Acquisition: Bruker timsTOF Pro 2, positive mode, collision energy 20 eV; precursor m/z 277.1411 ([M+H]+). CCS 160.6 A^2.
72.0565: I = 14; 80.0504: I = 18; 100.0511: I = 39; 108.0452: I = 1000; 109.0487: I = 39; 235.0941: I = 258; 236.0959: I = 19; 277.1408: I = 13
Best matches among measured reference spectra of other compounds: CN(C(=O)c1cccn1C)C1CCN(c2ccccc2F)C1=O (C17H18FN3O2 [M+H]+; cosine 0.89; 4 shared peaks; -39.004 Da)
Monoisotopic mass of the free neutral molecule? 276.1335
What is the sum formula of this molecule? C12H16N6O2
MS2 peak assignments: 235.0941 C9H11N6O2+; 108.0452 C6H6NO+
Name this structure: N-{[6-(propan-2-yloxy)pyridin-3-yl]methyl}-2-(1H-1,2,3,4-tetrazol-1-yl)acetamide
Best-matching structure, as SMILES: CC(C)Oc1ccc(CNC(=O)Cn2cnnn2)cn1
